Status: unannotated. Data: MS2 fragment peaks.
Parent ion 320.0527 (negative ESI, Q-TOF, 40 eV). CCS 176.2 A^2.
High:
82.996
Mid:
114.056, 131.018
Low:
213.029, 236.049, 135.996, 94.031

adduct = [M-H]-
formula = C16H16ClNO2S
groups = amide, benzene ring, thiophene, aryl chloride
smiles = C1CC(C(=O)NC(c2ccc(Cl)cc2)c2cccs2)CO1
